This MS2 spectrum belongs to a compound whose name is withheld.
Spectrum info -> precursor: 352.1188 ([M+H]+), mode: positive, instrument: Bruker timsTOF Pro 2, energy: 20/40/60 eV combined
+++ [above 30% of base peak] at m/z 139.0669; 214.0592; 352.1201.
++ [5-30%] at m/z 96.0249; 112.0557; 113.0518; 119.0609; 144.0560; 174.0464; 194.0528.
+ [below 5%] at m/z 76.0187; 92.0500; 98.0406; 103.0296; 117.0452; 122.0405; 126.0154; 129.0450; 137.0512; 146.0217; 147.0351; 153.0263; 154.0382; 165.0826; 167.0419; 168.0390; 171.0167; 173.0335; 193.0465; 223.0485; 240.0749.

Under [M+H]+, neutral M equals 352.1188 - 1.0073 = 351.1115 Da.
85 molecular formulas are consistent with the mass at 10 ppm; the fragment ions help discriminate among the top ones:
C13H17N7O3S +0.5 ppm, 96%
C13H14F5N5O -0.9 ppm, 93%
C13H15ClFN9 -2.2 ppm, 87%
C16H13F4N5 +2.3 ppm, 99%
C18H14FN5O2 -4.6 ppm, 99%
Coverage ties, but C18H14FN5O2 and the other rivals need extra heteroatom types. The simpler C16H13F4N5 is right (+2.3 ppm; RDBE 11).
Here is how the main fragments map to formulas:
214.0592 C9H7F3N3+, loss of C7H7FN2
194.0528 C9H6F2N3+, loss of C7H8F2N2
174.0464 C9H5FN3+, loss of C7H9F3N2
144.0560 C8H6N3+, loss of C8H8F4N2
139.0669 C7H8FN2+, loss of C9H6F3N3
Confirmed: c1(N2CCN(c3nc(C(F)(F)F)ccc3C#N)CC2)ncccc1F (C16H13F4N5).
